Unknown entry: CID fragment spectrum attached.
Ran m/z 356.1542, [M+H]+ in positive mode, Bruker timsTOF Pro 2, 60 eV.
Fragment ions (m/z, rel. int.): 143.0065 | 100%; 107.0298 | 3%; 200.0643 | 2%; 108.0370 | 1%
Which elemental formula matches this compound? C17H23ClFN3O2. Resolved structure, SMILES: C1(C(N)=O)CCCN(C(=O)C(C)N(C)Cc2cc(Cl)ccc2F)C1.
